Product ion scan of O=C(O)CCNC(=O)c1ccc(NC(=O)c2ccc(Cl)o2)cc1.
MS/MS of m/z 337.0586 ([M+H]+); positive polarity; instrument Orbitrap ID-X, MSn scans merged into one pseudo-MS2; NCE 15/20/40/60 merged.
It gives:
Mid-size peaks (5-30%): 66.010,111.044,127.990
Big peaks (above 30% of base peak): 65.039,72.984,121.028,128.974,248.011
